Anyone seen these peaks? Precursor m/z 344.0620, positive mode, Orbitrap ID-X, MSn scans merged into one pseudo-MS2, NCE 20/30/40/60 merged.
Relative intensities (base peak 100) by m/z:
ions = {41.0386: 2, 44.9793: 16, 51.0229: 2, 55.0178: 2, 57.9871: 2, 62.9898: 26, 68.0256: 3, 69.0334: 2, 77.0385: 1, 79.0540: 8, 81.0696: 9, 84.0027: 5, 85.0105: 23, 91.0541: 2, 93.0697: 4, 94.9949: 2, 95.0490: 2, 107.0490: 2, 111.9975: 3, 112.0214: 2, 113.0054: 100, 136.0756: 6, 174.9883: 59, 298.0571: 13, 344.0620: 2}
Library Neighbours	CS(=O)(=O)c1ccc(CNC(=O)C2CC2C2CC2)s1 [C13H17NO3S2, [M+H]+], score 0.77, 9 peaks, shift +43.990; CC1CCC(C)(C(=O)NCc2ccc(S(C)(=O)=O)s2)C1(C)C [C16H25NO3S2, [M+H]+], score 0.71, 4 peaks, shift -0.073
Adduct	[M+H]+
Candidate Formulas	C14H17NO5S2 (-0.3 ppm), C10H13F3N3O5P (+0.7 ppm), C11H19Cl2F4NS (-1.2 ppm), C15H16ClFNO3P (+2.0 ppm), C12H9ClF3N7 (-3.7 ppm); 51 CHNOPSFCl formulas within 5 ppm
Formula	C14H17NO5S2
Smiles	CS(=O)(=O)c1ccc(CNC(=O)C2(C(=O)O)CC=CCC2)s1
